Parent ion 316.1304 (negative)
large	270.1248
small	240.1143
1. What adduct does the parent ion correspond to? [M+HCOO]-
2. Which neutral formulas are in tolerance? C15H17N3O2 (+0.4 ppm), C12H21ClF3N (+2.7 ppm), C10H20F3N3S (-3.0 ppm), C9H23Cl2N5 (-3.1 ppm), C12H18FN3O3 (-3.8 ppm); 9 CHNOPSFCl formulas within 5 ppm
3. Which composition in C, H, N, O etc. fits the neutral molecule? C15H17N3O2
4. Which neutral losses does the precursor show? CH2O2 (formic acid from the adduct) to 270.1248
5. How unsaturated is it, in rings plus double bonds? 9
6. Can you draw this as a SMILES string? N(CC1(C)COC1)C(=O)c1cnc(-c2ccccc2)[nH]1
7. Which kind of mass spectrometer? Orbitrap ID-X
8. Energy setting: 20% (normalized)
